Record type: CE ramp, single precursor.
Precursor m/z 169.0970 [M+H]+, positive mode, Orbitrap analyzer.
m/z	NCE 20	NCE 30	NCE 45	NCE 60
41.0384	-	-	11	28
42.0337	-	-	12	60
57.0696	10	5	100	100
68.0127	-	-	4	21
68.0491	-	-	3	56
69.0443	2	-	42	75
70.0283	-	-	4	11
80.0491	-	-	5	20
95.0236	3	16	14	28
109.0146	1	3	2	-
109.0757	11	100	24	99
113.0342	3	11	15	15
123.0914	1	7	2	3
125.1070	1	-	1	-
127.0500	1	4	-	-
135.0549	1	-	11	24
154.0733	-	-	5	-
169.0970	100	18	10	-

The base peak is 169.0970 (C8H13N2O2+) when the collision energy is low and 57.0696 (C4H9+) when it is high.
Which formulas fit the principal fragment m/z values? 135.0549 C7H7N2O+, 113.0342 C4H5N2O2+, 109.0757 C6H9N2+, 95.0236 C4H3N2O+, 69.0443 C3H5N2+, 57.0696 C4H9+, 41.0384 C3H5+. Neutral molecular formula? C8H12N2O2. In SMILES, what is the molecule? C(=O)(O)c1cn[nH]c1C(C)(C)C.
